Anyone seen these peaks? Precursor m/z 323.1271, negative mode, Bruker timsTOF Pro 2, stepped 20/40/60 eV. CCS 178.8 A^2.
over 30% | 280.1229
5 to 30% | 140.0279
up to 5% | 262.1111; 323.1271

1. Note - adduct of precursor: [M-H]-
2. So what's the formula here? C15H21ClN4O2
3. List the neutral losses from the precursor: CHNO (isocyanic acid) to 280.1229
4. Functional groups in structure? amide; tertiary amine; urea; benzene ring; aryl chloride
5. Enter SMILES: c1(Cl)ccc(NC(=O)CN2CCCN(C(N)=O)CC2)c(C)c1
